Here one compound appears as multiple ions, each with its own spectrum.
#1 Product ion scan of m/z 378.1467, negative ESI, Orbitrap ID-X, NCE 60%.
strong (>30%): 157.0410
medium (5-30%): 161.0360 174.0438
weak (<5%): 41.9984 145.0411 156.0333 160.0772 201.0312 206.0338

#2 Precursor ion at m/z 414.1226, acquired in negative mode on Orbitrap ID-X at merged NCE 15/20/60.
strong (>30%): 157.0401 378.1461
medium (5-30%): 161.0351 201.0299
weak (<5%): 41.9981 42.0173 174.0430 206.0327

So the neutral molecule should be 379.1540 from 378.1467 as [M-H]-; 379.1532 from 414.1226 as [M+Cl]-.
Q: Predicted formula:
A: C21H21N3O4
Q: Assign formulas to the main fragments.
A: from the [M-H]- precursor, 174.0438 C9H6N2O2-; 161.0360 C8H5N2O2-; 157.0410 C9H5N2O-; 41.9984 CNO-
Q: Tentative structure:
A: COc1ccc(C2CCCN2C(=O)Cn2c(=O)[nH]c3ccccc3c2=O)cc1
